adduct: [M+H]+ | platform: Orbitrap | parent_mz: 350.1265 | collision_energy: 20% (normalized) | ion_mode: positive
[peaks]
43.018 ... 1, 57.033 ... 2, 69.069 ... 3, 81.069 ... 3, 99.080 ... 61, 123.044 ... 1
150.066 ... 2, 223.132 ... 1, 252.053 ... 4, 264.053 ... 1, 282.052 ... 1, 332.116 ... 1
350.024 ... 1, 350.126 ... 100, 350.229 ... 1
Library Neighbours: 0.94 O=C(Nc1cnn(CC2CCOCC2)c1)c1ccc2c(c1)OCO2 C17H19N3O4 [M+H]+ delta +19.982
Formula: C17H20ClN3O3
Fragments: 252.053 C11H11ClN3O2+; 99.080 C6H11O+; 69.069 C5H9+
Smiles: O=C(COc1ccc(Cl)cc1)Nc1cnn(CC2CCOCC2)c1
